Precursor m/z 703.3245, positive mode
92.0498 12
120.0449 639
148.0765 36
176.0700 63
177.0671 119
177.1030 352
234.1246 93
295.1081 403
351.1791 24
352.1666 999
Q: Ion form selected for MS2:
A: [2M+H]+
Q: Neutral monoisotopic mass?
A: 351.1583
Q: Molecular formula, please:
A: C20H21N3O3
Q: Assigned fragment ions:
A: 352.1666 C20H22N3O3+, 295.1081 C17H15N2O3+, 234.1246 C12H16N3O2+, 177.1030 C10H13N2O+, 177.0671 C9H9N2O2+, 176.0700 C10H10NO2+, 148.0765 C9H10NO+, 120.0449 C7H6NO+
Q: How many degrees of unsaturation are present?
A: 12
Q: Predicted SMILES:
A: O=C(Cc1ccccc1)NCC(=O)Nc1ccc(C(=O)NC2CC2)cc1
Q: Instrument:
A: Bruker timsTOF Pro 2
Q: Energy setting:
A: 20/40/60 eV combined
Q: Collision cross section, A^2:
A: 269.2
